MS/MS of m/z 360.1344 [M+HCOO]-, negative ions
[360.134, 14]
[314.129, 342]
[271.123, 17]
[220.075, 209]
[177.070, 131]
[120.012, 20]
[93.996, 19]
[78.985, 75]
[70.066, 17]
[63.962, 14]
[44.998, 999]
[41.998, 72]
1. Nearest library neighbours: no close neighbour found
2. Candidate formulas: C11H23ClFN3O4 (+0.3 ppm), C12H21N5O3S (-1.0 ppm), C11H25NO7S (+3.2 ppm), C12H19ClFN7 (-4.0 ppm), C13H22N3O4P (+4.5 ppm); 19 CHNOPSFCl formulas within 5 ppm
3. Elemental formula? C12H21N5O3S
4. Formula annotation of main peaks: 314.129 C12H20N5O3S-; 220.075 C7H14N3O3S-; 177.070 C6H13N2O2S-
5. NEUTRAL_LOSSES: CH2O2 (formic acid from the adduct) to 314.129
6. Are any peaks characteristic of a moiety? 41.998 = cyanate
7. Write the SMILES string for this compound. Cc1[nH]ncc1CNC(=O)N1CCCN(S(C)(=O)=O)CC1
8. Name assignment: 4-methanesulfonyl-N-[(3-methyl-1H-pyrazol-4-yl)methyl]-1,4-diazepane-1-carboxamide
9. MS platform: Orbitrap ID-X
10. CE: stepped or merged NCE 15/20/60
